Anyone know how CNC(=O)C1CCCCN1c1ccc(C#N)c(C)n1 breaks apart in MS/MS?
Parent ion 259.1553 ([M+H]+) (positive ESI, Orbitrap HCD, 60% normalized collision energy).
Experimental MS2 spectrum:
tall, above 30% of base peak	172.0867,200.1181
medium, 5-30%	135.0550,146.0710
short, below 5%	55.0540,67.0540,131.0601,134.0710,145.0757,157.0632,158.0710,171.0790
